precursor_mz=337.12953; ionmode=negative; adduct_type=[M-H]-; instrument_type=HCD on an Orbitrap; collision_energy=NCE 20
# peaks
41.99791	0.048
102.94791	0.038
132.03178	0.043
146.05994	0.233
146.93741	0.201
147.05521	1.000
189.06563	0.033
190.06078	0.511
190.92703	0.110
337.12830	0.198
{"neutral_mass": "338.1379", "precursor_ion": "C18H17N4O3-", "fragments": "190.06078 C9H8N3O2-; 147.05521 C8H7N2O-; 41.99791 CNO-", "diagnostic_ions": "41.99791 = cyanate", "formula": "C18H18N4O3", "rdbe": "12", "groups": "amide; methoxy; benzene ring; pyridine; pyrazole", "smiles": "c1ccccc1CC(NC(=O)c1cnn2ccc(OC)cc12)C(N)=O"}
